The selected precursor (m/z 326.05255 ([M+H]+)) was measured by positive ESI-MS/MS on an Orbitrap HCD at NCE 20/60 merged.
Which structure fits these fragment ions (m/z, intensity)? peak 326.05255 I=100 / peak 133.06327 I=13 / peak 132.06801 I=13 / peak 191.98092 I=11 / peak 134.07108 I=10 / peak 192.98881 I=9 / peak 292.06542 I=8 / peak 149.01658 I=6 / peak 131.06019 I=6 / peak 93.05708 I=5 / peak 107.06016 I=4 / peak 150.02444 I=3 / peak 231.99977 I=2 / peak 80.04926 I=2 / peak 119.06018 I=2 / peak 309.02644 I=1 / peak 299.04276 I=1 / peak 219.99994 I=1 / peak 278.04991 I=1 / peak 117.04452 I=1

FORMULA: C15H11N5S2
SMILES: Cc1ccncc1Nc1nc(-c2ccc3nsnc3c2)cs1
